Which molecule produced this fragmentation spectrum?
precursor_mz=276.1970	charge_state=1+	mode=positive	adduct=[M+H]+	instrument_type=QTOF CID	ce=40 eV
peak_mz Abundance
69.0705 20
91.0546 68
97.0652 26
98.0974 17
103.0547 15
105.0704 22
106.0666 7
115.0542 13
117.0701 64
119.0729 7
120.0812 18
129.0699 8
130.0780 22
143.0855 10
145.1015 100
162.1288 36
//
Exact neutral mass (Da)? 275.1885. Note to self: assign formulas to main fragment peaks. 162.1288 C11H16N+; 145.1015 C11H13+; 130.0780 C10H10+; 117.0701 C9H9+; 105.0704 C8H9+; 97.0652 C6H9O+; 91.0546 C7H7+; 69.0705 C5H9+. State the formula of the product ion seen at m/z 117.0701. C9H9+. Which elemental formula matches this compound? C17H25NO2. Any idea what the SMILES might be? CC(O)CC(CNC(=O)C1CCCC1)c1ccccc1. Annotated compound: N-(4-hydroxy-2-phenylpentyl)cyclopentanecarboxamide.
